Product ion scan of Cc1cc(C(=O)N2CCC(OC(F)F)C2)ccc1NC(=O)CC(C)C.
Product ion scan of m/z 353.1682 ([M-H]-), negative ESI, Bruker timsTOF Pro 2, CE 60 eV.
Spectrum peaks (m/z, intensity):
105.059 : 231 <C7H7N->, 106.066 : 179 <C7H8N->, 131.037 : 37 <C8H5NO->, 131.061 : 57 <C8H7N2->, 132.045 : 403 <C8H6NO->, 134.061 : 127 <C8H8NO->, 145.077 : 90 <C9H9N2->, 171.104 : 128, 189.116 : 999 <C12H15NO->, 199.088 : 51 <C12H11N2O->, 201.103 : 457 <C12H13N2O->, 215.119 : 51 <C13H15N2O->, 241.098 : 42 <C14H13N2O2->, 245.130 : 73, 267.151 : 44 <C14H20FN2O2->, 285.161 : 95 <C17H21N2O2->
